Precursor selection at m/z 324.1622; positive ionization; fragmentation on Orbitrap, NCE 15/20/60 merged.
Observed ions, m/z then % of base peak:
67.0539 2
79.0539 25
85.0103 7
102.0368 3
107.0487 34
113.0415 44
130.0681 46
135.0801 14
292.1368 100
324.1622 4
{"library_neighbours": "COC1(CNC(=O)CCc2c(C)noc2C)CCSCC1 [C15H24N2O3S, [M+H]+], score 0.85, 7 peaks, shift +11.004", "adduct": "[M+H]+", "formula": "C17H25NO3S", "diagnostic_ions": "107.0487 = hydroxybenzyl", "rdbe": "6", "smiles": "CCOc1ccc(CC(=O)NCC2(OC)CCSCC2)cc1"}
